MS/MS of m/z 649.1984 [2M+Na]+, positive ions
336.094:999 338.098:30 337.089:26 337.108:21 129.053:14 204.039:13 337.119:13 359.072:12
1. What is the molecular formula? C14H14F3N3O2
2. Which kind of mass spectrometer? Bruker timsTOF Pro 2
3. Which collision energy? 60 eV
4. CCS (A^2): 252.4
